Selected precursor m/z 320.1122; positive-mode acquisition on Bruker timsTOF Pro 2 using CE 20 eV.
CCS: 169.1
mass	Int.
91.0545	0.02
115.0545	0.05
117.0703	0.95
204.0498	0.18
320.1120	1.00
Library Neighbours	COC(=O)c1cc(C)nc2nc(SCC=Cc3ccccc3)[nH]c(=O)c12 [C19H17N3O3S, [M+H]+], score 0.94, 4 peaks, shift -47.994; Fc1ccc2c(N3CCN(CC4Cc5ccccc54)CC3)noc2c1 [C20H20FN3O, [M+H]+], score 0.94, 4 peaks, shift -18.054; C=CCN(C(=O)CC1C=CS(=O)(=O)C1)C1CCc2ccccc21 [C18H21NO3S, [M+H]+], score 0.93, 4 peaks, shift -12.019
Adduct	[M+H]+
Candidate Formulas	C11H24Cl2FN3S (-0.9 ppm), C15H12F3N5 (+1.4 ppm), C8H20F2N5O2PS (+1.8 ppm); 56 CHNOPSFCl formulas within 10 ppm
Formula	C15H12F3N5
Precursor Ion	C15H13F3N5+
Fragments	204.0498 C6H5F3N5+, 117.0703 C9H9+, 115.0545 C9H7+
Groups	benzene ring, pyrimidine, trifluoromethyl
Smiles	FC(F)(F)c1cc(NCC2Cc3ccccc32)n2ncnc2n1
Name	N-({bicyclo[4.2.0]octa-1,3,5-trien-7-yl}methyl)-5-(trifluoromethyl)-[1,2,4]triazolo[1,5-a]pyrimidin-7-amine
